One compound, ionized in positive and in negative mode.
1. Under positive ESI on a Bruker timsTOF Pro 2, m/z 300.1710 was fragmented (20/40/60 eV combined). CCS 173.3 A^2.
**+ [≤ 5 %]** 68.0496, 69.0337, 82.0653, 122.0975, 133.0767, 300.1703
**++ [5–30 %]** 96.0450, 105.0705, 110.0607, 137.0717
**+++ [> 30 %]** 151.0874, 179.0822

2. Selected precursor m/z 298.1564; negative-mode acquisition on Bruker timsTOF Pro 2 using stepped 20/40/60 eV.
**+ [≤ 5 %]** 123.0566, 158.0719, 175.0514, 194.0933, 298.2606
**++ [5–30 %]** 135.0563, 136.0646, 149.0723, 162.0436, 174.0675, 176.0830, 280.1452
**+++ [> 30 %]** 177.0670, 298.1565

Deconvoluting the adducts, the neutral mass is 299.1637 from 300.1710 as [M+H]+, 299.1637 from 298.1564 as [M-H]-.
- Neutral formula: C17H21N3O2
- Fragment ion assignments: from the [M+H]+ precursor, 179.0822 C9H11N2O2+; 151.0874 C8H11N2O+; 137.0717 C7H9N2O+; 105.0705 C8H9+; 96.0450 C5H6NO+
- Proposed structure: Cc1nc(C)c(CCC(=O)NCCc2ccccc2)c(=O)[nH]1
